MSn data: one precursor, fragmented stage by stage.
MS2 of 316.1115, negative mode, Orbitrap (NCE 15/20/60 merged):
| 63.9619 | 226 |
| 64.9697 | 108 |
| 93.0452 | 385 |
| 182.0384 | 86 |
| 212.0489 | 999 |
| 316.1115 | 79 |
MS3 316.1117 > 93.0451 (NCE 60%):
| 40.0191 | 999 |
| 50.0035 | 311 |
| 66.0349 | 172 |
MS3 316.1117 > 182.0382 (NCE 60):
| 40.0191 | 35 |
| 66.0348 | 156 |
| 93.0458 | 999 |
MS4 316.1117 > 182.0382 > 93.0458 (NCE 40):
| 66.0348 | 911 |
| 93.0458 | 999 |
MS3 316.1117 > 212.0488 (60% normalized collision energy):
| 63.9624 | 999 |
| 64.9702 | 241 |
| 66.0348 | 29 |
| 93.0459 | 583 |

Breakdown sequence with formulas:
C16H18N3O2S- -(C11H13NO2S)-> C5H5N2-
C16H18N3O2S- -(C9H10O)-> C7H8N3OS- -(C2H3NOS)-> C5H5N2-
C16H18N3O2S- -(C8H8)-> C8H10N3O2S-
Adduct	[M-H]-
Formula	C16H19N3O2S
Smiles	c1cccc(CCS(=O)(=O)NC2CN(c3ccccn3)C2)c1
